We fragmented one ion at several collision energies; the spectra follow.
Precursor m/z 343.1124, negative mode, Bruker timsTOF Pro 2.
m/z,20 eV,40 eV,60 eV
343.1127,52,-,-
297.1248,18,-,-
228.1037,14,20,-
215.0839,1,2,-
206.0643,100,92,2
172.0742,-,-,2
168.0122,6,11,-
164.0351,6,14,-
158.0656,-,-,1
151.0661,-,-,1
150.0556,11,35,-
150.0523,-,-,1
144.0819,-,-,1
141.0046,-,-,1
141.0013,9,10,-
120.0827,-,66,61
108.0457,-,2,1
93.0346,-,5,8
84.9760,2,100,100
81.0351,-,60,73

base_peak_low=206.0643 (C11H12NOS-); base_peak_high=84.9760 (C3HOS-)
Which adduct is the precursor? [M-H]-. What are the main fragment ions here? 297.1248 C17H17N2O3-, 206.0643 C11H12NOS-, 168.0122 C7H6NO2S-, 164.0351 C8H6NO3-, 150.0556 C8H8NO2-, 120.0827 C8H10N-, 84.9760 C3HOS-, 81.0351 C5H5O-. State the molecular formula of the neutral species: C18H20N2O3S. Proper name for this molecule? N-(2,3-dimethylphenyl)-3-(5-methylfuran-2-carbonyl)-1,3-thiazolidine-4-carboxamide. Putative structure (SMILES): Cc1ccc(C(=O)N2CSCC2C(=O)Nc2cccc(C)c2C)o1.
